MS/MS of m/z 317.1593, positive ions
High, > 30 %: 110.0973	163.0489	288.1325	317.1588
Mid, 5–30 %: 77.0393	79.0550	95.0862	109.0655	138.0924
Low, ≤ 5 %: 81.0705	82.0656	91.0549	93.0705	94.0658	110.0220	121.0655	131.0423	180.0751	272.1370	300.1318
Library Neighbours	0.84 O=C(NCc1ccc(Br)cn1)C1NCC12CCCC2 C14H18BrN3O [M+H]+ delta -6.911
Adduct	[M+H]+
Neutral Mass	316.1511
Candidate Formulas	C14H19F3N4O (+2.9 ppm), C16H28O2S2 (-3.3 ppm), C8H22ClFN8O2 (-5.7 ppm); 37 CHNOPSFCl formulas within 10 ppm
Formula	C14H19F3N4O
Fragments	288.1325 C13H17F3N3O+, 163.0489 C6H6F3N2+, 110.0973 C7H12N+, 109.0655 C7H9O+, 95.0862 C7H11+
Smiles	Cn1nc(C(F)(F)F)cc1CNC(=O)C1NCC12CCCC2
Instrument	Bruker timsTOF Pro 2
Collision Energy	20/40/60 eV combined
Ccs	175.6
